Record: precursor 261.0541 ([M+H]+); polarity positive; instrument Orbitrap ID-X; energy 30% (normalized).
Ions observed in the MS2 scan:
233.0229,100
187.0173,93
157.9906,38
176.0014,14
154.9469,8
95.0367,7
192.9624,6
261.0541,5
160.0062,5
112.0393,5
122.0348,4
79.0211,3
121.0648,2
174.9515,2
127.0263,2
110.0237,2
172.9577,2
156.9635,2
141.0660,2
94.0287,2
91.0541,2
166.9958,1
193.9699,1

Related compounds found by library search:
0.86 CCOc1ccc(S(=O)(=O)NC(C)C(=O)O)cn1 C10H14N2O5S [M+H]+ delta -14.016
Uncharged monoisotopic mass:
260.0467
Formula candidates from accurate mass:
C7H6F2N6O3 (-0.5 ppm), C9H12N2O5S (+0.5 ppm), C8H10FN4O3P (-2.4 ppm), C7H14FO7P (+2.7 ppm), C10H5FN6O2 (+3.9 ppm); 21 CHNOPSFCl formulas within 5 ppm
Best-fit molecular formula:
C9H12N2O5S
Which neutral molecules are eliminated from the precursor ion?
C2H4 (ethylene) to 233.0229
Identify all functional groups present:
carboxylic acid, sulfonamide, pyridine
SMILES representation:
c1(S(=O)(=O)NCC(=O)O)ccc(OCC)nc1
